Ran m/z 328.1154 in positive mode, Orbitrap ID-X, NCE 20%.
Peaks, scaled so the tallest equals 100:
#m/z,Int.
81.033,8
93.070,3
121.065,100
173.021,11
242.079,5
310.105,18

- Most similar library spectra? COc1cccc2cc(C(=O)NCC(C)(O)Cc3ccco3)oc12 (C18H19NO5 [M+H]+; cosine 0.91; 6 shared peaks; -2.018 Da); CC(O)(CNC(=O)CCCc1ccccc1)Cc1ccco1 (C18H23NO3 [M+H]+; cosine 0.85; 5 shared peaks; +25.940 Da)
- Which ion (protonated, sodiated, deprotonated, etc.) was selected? [M+H]+
- Determine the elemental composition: C16H16F3NO3
- Fragment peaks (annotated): 310.105 C16H15F3NO2+; 242.079 C12H11F3NO+; 173.021 C8H4F3O+; 121.065 C8H9O+; 81.033 C5H5O+
- Give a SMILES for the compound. CC(O)(CNC(=O)c1ccccc1C(F)(F)F)Cc1ccco1
